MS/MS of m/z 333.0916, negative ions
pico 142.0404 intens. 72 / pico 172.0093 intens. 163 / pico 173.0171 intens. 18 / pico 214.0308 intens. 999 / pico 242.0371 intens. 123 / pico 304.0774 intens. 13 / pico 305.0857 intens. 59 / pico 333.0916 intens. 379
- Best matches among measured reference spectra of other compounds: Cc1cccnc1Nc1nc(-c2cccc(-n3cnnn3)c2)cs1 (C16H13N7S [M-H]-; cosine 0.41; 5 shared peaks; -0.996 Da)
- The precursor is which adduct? [M-H]-
- Which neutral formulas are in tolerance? C10H24Cl2N4O2S (-2.5 ppm), C17H14N6S (-3.6 ppm), C13H16F2N2O6 (+3.7 ppm), C10H21Cl2FN4O3 (+4.2 ppm), C17H19FN2S2 (+4.5 ppm); 46 CHNOPSFCl formulas within 5 ppm
- Molecular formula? C17H14N6S
- Can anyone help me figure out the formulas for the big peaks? 242.0371 C10H6N6S-; 172.0093 C9H4N2S-
- How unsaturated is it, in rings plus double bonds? 14
- Write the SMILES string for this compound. c1ccc(CNc2nc(-c3cccc(-n4cnnn4)c3)cs2)cc1
- Instrument: Orbitrap ID-X
- Collision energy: NCE 20
